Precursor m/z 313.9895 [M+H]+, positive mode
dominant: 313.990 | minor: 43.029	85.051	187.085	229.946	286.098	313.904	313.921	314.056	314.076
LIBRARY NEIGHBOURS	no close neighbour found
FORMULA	C9H8IN5
FRAGMENTS	187.085 C9H9N5+
NEUTRAL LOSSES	I (an iodine radical) to 187.085
SMILES	Nc1nc(N)nc(-c2ccc(I)cc2)n1
INSTRUMENT	Orbitrap ID-X
COLLISION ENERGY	20% (normalized)
